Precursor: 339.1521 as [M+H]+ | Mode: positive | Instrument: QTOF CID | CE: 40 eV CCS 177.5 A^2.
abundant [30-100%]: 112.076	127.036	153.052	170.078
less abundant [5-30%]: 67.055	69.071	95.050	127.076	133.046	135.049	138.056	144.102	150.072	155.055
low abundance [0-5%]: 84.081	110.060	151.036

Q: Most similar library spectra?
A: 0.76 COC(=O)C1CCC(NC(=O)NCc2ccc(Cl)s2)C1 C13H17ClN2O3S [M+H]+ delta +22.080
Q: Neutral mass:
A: 338.1442
Q: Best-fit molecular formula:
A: C17H20F2N2O3
Q: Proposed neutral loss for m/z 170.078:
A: C8H11NO3
Q: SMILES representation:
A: COC(=O)C1CCC(NC(=O)NC2CC2c2c(F)cccc2F)C1
Q: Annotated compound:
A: methyl (1S,3R)-3-({[(1R,2S)-2-(2,6-difluorophenyl)cyclopropyl]carbamoyl}amino)cyclopentane-1-carboxylate
